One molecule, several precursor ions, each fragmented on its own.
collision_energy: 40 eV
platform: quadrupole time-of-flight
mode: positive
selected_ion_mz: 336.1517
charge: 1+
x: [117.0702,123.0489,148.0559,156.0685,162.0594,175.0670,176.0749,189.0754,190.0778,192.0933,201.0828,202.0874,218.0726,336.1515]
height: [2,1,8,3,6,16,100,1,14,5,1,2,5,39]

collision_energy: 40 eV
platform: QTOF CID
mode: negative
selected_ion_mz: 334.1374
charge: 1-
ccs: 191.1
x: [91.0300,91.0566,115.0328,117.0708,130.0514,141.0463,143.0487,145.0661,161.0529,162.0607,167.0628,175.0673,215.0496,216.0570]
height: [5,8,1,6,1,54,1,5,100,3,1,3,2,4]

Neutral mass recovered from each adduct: 335.1444 from 336.1517 as [M+H]+, 335.1447 from 334.1374 as [M-H]-.
- What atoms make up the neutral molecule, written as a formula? C20H18FN3O
- Assigned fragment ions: from the [M+H]+ precursor, 190.0778 C10H9FN3+; 176.0749 C10H9FN2+; 175.0670 C10H8FN2+; 162.0594 C9H7FN2+; 148.0559 C9H7FN+
- Propose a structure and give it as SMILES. O=C(NCc1ccc(-n2ccnc2)c(F)c1)C1CC1c1ccccc1
